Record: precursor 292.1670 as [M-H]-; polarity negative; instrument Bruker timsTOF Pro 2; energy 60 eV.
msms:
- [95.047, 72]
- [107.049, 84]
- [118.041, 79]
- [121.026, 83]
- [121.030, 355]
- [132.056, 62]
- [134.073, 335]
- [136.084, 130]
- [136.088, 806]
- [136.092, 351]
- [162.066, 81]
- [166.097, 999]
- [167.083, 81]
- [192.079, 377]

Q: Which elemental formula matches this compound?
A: C15H23N3O3
Q: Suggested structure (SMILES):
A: CC1CC(C)C(C(=O)Nc2cc(C3CCCOC3)[nH]n2)O1
